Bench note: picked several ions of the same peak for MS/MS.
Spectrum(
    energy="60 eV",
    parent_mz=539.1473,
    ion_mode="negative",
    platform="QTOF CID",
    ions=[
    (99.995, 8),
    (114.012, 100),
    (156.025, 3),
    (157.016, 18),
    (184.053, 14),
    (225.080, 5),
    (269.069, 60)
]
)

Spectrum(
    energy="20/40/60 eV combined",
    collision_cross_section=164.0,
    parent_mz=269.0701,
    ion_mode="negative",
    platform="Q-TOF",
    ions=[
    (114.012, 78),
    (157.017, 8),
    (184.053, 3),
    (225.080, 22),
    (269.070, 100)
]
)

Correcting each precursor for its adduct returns 270.0773 from 539.1473 as [2M-H]-, 270.0774 from 269.0701 as [M-H]-.
Q: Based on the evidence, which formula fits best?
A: C12H15ClN2O3
Q: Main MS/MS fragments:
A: from the [M-H]- precursor, 225.080 C11H14ClN2O-, 157.017 C6H6ClN2O-, 114.012 C5H5ClN-
Q: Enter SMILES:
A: Cn1cc(Cl)cc1C(=O)NC(C)(C(=O)O)C1CC1
Q: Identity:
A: 2-[(4-chloro-1-methyl-1H-pyrrol-2-yl)formamido]-2-cyclopropylpropanoic acid
